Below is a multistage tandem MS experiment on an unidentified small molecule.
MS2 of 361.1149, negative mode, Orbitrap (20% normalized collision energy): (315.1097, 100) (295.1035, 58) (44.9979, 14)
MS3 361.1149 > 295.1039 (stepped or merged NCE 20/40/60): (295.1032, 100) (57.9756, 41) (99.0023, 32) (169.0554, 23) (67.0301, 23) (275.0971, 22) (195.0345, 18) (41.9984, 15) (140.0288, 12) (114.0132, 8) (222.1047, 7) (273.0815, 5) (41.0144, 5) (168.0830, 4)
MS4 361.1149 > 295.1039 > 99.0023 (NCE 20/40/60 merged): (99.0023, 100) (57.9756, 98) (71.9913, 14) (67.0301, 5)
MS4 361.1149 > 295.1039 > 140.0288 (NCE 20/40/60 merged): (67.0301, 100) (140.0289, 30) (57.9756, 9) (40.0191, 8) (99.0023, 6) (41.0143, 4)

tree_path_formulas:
C14H19F2N4O3S- -(CH3FO2)-> C13H16FN4OS- -(C10H13FN2O)-> C3H3N2S-
C14H19F2N4O3S- -(CH3FO2)-> C13H16FN4OS- -(C8H10FNO)-> C5H6N3S-
{"adduct": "[M+HCOO]-", "formula": "C13H18F2N4OS", "smiles": "Cc1nnc(N2CC(NC(=O)C3CCC(F)(F)CC3)C2)s1"}
